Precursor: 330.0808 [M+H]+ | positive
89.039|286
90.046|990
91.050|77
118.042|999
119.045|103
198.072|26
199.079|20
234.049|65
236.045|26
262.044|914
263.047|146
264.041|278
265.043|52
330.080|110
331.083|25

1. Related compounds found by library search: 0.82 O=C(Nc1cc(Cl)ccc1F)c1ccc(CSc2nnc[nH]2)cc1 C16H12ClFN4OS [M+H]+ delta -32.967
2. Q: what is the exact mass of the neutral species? 329.0731
3. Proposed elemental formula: C17H13ClFN3O
4. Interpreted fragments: 262.044 C14H10ClFNO+; 234.049 C13H10ClFN+; 89.039 C7H5+
5. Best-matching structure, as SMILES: O=C(Nc1ccc(Cl)cc1F)c1ccc(Cn2cccn2)cc1
6. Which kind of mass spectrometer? Bruker timsTOF Pro 2
7. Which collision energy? stepped 20/40/60 eV
8. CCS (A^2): 185.8
